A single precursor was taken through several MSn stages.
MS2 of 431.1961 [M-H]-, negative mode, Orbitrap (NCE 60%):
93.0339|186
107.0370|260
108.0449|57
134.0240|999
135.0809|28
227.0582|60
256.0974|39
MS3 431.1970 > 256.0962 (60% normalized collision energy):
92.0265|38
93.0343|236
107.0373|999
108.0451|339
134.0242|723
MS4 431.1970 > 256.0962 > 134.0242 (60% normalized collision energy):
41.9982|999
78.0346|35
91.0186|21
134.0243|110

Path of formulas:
C26H27N2O4- -(C11H13NO)-> C15H14NO3- -(C8H10O)-> C7H4NO2-
FORMULA: C26H28N2O4
SMILES: CCOc1ccccc1NC(=O)c1ccc(OCC(=O)Nc2ccccc2C(C)C)cc1
